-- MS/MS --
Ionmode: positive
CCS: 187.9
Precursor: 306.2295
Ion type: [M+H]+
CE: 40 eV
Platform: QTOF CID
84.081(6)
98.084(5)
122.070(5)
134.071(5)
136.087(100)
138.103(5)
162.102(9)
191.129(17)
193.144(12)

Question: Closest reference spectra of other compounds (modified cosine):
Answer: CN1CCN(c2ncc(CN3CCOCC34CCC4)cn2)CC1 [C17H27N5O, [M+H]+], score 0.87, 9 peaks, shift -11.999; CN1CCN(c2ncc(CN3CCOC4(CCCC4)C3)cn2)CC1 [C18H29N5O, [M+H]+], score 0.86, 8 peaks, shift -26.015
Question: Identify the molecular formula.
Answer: C16H27N5O
Question: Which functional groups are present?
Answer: alcohol, secondary amine, tertiary amine, piperazine, pyrimidine
Question: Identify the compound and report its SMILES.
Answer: N1(C)CCN(c2ncc(CNC3CCC(O)CC3)cn2)CC1
Question: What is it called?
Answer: 4-({[2-(4-methylpiperazin-1-yl)pyrimidin-5-yl]methyl}amino)cyclohexan-1-ol
